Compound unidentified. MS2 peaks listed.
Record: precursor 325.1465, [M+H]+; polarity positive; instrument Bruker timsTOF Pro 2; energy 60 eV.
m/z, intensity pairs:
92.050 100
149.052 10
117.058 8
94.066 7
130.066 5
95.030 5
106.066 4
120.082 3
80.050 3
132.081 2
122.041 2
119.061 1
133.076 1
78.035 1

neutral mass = 324.1386
precursor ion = C18H18FN4O+
fragments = 149.052 C8H6FN2+, 95.030 C6H4F+, 92.050 C6H6N+
formula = C18H17FN4O
rdbe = 12
groups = tertiary amine; benzene ring; pyridine; aryl fluoride
smiles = Fc1ccc(-c2noc(CN(Cc3cccnc3)C3CC3)n2)cc1
name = N-{[3-(4-fluorophenyl)-1,2,4-oxadiazol-5-yl]methyl}-N-[(pyridin-3-yl)methyl]cyclopropanamine
